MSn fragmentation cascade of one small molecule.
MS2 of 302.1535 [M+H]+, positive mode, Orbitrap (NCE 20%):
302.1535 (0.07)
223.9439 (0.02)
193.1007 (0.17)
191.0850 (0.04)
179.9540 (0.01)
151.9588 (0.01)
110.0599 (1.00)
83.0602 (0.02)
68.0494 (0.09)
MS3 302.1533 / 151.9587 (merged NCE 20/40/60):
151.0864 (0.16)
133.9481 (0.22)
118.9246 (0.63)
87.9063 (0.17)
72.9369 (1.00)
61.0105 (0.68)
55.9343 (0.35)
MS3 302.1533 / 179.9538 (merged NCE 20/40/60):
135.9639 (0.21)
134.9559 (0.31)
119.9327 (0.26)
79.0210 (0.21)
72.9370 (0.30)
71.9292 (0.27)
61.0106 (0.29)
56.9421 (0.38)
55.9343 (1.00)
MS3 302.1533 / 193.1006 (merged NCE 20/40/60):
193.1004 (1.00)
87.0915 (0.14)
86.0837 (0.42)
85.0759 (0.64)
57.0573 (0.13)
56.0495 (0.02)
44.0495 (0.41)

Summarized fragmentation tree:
C13H24N3O3S+, minus C6H7NO gives C7H17N2O2S+
{"formula": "C13H23N3O3S", "smiles": "CCCS(=O)(=O)N1CCN(Cc2c(C)noc2C)CC1"}
